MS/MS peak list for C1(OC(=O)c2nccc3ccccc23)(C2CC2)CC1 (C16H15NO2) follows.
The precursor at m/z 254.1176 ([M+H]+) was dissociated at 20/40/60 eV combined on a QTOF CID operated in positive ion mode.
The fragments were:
Medium:
79.0542 [C6H7+], 156.0450 [C10H6NO+], 77.0386 [C6H5+], 81.0700 [C6H9+], 254.1183 [C16H16NO2+], 101.0388, 174.0558 [C10H8NO2+]
Strong:
128.0499 [C9H6N+]
CCS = 156.5
